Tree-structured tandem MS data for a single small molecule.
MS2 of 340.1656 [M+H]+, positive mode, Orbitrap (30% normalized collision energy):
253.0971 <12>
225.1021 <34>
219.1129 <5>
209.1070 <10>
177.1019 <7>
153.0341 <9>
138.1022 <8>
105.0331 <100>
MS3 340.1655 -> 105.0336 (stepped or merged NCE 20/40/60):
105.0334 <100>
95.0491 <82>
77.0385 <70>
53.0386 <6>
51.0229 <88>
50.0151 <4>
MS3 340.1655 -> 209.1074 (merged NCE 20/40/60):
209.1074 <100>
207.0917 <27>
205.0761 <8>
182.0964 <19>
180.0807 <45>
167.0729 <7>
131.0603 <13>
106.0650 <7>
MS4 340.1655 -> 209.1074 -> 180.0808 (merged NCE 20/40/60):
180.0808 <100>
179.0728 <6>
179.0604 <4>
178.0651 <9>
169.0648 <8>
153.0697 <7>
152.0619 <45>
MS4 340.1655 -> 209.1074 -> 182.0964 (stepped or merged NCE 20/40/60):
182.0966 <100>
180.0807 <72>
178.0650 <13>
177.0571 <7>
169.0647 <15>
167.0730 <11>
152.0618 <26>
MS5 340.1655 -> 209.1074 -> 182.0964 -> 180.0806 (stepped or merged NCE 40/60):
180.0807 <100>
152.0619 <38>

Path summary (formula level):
C19H22N3O3+ -(C12H17N3O2)-> C7H5O+
C19H22N3O3+ -(C5H9NO3)-> C14H13N2+ -(CH3N)-> C13H10N+
C19H22N3O3+ -(C5H9NO3)-> C14H13N2+ -(CHN)-> C13H12N+ -(H2)-> C13H10N+
Formula: C19H21N3O3
Smiles: O=C(NC(Cc1cccnc1)C(=O)NC1CCOC1)c1ccccc1
